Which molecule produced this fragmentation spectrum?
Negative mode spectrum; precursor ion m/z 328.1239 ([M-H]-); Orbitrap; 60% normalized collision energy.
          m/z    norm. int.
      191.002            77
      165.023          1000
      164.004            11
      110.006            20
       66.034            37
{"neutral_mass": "329.1310", "formula": "C16H19N5OS", "groups": "amide; thiophene", "smiles": "CC(C)CC(C(=O)Nc1n[nH]c(-c2cccs2)n1)n1cccc1"}
